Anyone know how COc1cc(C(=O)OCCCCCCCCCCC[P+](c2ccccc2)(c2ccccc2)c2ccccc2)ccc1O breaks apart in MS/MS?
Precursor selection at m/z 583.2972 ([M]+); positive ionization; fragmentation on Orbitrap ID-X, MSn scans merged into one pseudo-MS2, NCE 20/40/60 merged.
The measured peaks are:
79.054 127
107.005 302
108.012 202
115.054 71
152.062 290
157.020 132
183.036 999
185.052 135
199.067 224
259.067 94
261.083 124
262.091 401
275.099 358
289.115 345
415.256 251
583.297 163
